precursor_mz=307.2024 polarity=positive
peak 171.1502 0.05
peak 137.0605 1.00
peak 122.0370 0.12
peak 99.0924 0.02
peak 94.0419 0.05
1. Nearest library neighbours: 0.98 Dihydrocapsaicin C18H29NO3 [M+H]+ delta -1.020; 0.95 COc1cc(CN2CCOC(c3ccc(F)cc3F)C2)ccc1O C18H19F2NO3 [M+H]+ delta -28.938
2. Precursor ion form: [M+H]+
3. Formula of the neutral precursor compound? C17H26N2O3
4. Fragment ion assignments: 171.1502 C9H19N2O+, 137.0605 C8H9O2+, 122.0370 C7H6O2+, 94.0419 C6H6O+
5. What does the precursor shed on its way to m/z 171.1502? C8H8O2
6. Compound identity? 2-methoxy-4-{[4-(oxan-4-yl)piperazin-1-yl]methyl}phenol
7. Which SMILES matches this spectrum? COc1cc(CN2CCN(C3CCOCC3)CC2)ccc1O
8. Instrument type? Bruker timsTOF Pro 2
9. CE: 40 eV
10. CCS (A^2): 181.2
